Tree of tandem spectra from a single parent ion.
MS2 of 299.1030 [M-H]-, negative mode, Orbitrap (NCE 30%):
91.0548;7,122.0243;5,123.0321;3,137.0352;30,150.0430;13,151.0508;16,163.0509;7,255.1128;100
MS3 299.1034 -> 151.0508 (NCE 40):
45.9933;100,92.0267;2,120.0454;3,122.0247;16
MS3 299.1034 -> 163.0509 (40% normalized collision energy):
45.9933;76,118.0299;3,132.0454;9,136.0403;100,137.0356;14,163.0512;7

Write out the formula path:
C16H15N2O4- -(C9H8O2)-> C7H7N2O2-
C16H15N2O4- -(C8H8O2)-> C8H7N2O2-
Suggest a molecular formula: C16H16N2O4. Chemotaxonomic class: Benzene and substituted derivatives / Benzoic acids and derivatives. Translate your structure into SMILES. C(=O)(O)c1cc([N+](=O)[O-])ccc1NCCCc1ccccc1. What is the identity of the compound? NPPB.
